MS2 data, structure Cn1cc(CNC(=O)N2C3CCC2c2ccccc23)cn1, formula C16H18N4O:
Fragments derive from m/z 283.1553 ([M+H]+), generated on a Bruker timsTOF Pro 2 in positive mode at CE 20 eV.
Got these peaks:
83.0604 (53%) = C4H7N2+, 95.0605 (27%) = C5H7N2+, 129.0703 (50%) = C10H9+, 138.0669 (64%) = C6H8N3O+, 201.1032 (9%) = C12H13N2O+, 255.1238 (10%) = C14H15N4O+, 283.1557 (100%) = C16H19N4O+
